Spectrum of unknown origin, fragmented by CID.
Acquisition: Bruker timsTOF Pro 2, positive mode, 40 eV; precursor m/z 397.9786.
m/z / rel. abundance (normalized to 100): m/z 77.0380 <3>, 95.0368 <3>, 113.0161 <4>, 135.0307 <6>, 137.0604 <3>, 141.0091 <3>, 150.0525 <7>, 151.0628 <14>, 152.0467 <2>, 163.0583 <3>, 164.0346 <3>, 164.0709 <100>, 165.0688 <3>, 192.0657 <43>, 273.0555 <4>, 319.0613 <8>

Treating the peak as [M+H]+ leaves a neutral of 397.9786 - 1.0073 = 396.9713 Da.
Allowing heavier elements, C16H13BrClNO4 fits at -0.8 ppm (RDBE 10).
Product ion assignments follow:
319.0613 C16H14ClNO4+, loss of a bromine radical (Br)
273.0555 C15H12ClNO2+, loss of CH2BrO2
192.0657 C10H10NO3+, loss of C6H4BrClO
164.0709 C9H10NO2+, loss of C7H4BrClO2
151.0628 C8H9NO2+, loss of C8H5BrClO2
141.0091 C7H6ClO+, loss of C9H8BrNO3
137.0604 C8H9O2+, loss of C8H5BrClNO2
113.0161 C6H6Cl+, loss of C10H8BrNO4
The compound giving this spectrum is N-(7-bromo-2,3-dihydro-1,4-benzodioxin-6-yl)-2-(4-chlorophenoxy)acetamide, C16H13BrClNO4, SMILES O=C(COc1ccc(Cl)cc1)Nc1cc2c(cc1Br)OCCO2.
